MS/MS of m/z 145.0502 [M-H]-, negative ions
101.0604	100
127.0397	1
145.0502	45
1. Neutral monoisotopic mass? 146.0579
2. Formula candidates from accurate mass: C6H10O4 (-3.0 ppm)
3. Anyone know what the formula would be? C6H10O4
4. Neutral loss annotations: CO2 (carbon dioxide) to 101.0604
5. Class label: Fatty Acyls / Fatty acids and conjugates
6. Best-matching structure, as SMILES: CC(C)(CC(=O)O)C(=O)O
7. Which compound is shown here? 2,2-DIMETHYLSUCCINIC ACID
8. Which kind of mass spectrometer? Orbitrap ID-X
9. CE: stepped or merged NCE 20/30/60
